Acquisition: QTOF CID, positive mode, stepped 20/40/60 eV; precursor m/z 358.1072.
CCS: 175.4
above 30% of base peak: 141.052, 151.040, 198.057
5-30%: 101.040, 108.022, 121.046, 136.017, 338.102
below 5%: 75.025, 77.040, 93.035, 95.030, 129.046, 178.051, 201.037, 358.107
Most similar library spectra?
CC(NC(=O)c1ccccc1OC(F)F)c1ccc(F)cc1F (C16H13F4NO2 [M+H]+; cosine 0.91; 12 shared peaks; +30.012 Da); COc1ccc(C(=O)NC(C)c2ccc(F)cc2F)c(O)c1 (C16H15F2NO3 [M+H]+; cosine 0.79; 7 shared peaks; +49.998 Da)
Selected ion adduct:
[M+H]+
So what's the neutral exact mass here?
357.0988
Formulas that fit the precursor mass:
C9H18Cl2FN9O (+1.1 ppm), C17H15F4NO3 (+3.1 ppm), C9H20ClN7O4S (+3.7 ppm), C9H17ClFN7O5 (+9.9 ppm); 101 CHNOPSFCl formulas within 10 ppm
Candidate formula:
C17H15F4NO3
Predicted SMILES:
COc1cccc(C(=O)NC(C)c2ccc(F)cc2F)c1OC(F)F
Putative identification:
2-(difluoromethoxy)-N-[1-(2,4-difluorophenyl)ethyl]-3-methoxybenzamide
